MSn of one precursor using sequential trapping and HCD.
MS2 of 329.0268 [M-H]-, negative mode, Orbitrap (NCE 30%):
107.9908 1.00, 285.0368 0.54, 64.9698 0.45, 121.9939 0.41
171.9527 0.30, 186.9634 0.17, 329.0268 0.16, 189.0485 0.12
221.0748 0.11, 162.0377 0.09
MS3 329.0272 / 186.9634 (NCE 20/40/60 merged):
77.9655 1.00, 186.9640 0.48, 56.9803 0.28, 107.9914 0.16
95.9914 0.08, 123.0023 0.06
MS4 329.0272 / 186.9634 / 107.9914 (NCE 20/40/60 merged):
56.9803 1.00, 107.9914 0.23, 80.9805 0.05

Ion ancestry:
C12H13N2O5S2-, minus C7H10O3 gives C5H3N2O2S2-, minus HNO2S gives C5H2NS-
Candidate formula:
C12H14N2O5S2
Translate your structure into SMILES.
COC1(C(=O)O)CCN(S(=O)(=O)c2ccc(C#N)s2)CC1
